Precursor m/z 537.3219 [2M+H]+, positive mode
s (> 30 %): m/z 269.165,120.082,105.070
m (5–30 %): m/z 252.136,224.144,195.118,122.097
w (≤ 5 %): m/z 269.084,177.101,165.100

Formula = C17H20N2O
Precursor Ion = C34H41N4O2+
Groups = amide; primary amine; benzene ring
Smiles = Cc1ccc(CNC(=O)C(N)Cc2ccccc2)cc1
Instrument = Bruker timsTOF Pro 2
Collision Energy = 40 eV
Ccs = 230.0
